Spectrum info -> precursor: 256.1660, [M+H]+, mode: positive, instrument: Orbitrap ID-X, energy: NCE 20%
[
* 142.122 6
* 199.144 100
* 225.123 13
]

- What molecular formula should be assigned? C12H21N3O3
- What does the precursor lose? CH5N (methylamine) to 225.123
- Report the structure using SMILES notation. C1CC2(CCO1)CCN(C(=O)CNC(=O)NC)C2
